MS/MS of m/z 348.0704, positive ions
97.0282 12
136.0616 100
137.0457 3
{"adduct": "[M+H]+", "neutral_mass": "347.0631", "formula": "C10H14N5O7P", "np_class": "Carbohydrates / Nucleosides", "smiles": "Nc1ncnc2c1ncn2C1OC(COP(=O)(O)O)C(O)C1O", "name": "5'-adenylic acid", "reported_from": "Homo sapiens, Caenorhabditis elegans, Phaseolus vulgaris, among others", "instrument": "Orbitrap ID-X", "collision_energy": "NCE 60"}
